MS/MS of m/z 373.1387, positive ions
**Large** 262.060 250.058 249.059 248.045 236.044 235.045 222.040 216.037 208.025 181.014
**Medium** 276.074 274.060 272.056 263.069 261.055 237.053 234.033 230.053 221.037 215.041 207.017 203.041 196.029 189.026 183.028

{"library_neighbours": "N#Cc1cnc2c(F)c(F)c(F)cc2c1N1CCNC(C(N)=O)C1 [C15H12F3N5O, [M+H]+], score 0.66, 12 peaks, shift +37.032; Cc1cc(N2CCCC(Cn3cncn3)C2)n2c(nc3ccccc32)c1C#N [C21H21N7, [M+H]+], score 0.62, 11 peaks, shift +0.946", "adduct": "[M+H]+", "neutral_mass": "372.1310", "formula": "C18H15F3N6", "fragments": "262.060 C13H7F3N3+, 250.058 C12H7F3N3+, 248.045 C12H5F3N3+, 236.044 C11H5F3N3+, 222.040 C11H5F3N2+, 216.037 C11H4F2N3+, 208.025 C10H3F3N2+, 181.014 C9H2F3N+", "smiles": "N#Cc1cnc2c(F)c(F)c(F)cc2c1N1CCC(Cn2ccnn2)CC1", "instrument": "Bruker timsTOF Pro 2", "collision_energy": "60 eV", "ccs": "176.6"}
